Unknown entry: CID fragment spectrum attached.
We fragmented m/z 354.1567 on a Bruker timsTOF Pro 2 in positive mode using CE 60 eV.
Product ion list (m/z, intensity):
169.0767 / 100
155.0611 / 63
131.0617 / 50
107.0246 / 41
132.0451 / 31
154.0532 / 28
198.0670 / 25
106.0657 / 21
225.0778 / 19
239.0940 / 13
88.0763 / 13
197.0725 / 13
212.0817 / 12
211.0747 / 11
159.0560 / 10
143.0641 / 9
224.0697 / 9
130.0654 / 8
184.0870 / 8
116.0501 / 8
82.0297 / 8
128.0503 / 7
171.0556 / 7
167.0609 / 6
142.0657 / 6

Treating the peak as [M+H]+ leaves a neutral of 354.1567 - 1.0073 = 353.1494 Da.
The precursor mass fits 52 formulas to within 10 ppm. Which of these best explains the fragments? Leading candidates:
C18H19N5O3 +1.8 ppm, 98%
C16H24N3O4P -2.9 ppm, 87%
C12H20N9O2P +4.7 ppm, 96%
C15H23N5O3S -7.8 ppm, 90%
Most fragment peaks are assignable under C18H19N5O3, so it is kept (+1.8 ppm, RDBE 12).
Fragment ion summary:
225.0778 C12H9N4O+, loss of C6H11NO2
169.0767 C11H9N2+, loss of C7H11N3O3
155.0611 C10H7N2+, loss of C8H13N3O3
154.0532 C10H6N2+, loss of C8H14N3O3
132.0451 C8H6NO+, loss of C10H14N4O2
131.0617 C8H7N2+, loss of C10H13N3O3
106.0657 C7H8N+, loss of C11H12N4O3
Fragment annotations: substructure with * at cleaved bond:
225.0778 *c1ccc(Nc2ncnc3onc(C)c23)cc1
132.0451 *Nc1ccc(CC(*)=O)cc1
106.0657 *Cc1ccc(N*)cc1
Answer: C18H19N5O3, Cc1noc2ncnc(Nc3ccc(CC(=O)N4CCOCC4)cc3)c12
